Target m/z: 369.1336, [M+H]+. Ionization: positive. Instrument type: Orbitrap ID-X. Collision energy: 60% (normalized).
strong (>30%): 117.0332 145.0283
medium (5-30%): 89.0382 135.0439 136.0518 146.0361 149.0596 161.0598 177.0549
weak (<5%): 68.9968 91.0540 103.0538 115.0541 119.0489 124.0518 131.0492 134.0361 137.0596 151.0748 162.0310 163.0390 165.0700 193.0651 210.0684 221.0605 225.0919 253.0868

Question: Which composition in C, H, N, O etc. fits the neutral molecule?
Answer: C21H20O6
Question: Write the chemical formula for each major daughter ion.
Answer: 177.0549 C10H9O3+; 149.0596 C9H9O2+; 145.0283 C9H5O2+; 117.0332 C8H5O+; 89.0382 C7H5+
Question: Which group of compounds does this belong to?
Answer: Linear diarylheptanoids
Question: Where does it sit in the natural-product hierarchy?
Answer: Shikimates and Phenylpropanoids > Diarylheptanoids
Question: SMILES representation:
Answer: c1c(C=CC(=O)CC(=O)C=Cc2ccc(O)c(OC)c2)ccc(O)c1OC
Question: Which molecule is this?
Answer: curcumin
